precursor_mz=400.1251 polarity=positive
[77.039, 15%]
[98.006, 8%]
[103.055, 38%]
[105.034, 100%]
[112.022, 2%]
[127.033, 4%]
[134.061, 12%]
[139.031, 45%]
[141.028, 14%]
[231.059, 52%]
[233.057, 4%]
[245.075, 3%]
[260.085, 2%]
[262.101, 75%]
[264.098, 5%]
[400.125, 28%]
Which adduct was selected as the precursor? [M+H]+
What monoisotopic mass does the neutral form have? 399.1172
Top-ranked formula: C21H22ClN3OS
So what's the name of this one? N-{[4-({[1-(2-chlorophenyl)ethyl](methyl)amino}methyl)-1,3-thiazol-2-yl]methyl}benzamide
Give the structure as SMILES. CC(c1ccccc1Cl)N(C)Cc1csc(CNC(=O)c2ccccc2)n1
Instrument: Bruker timsTOF Pro 2
Which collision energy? stepped 20/40/60 eV
CCS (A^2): 189.8
